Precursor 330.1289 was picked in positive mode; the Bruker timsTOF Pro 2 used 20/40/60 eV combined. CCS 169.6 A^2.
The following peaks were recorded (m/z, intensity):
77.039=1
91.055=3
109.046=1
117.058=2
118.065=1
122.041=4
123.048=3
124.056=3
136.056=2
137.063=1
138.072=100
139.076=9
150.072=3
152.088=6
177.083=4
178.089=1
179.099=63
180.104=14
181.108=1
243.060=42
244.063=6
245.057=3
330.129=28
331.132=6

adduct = [M+H]+
formula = C14H20FN3O3S
smiles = O=S(=O)(N1CCOCC1)N1CCN(c2ccccc2F)CC1
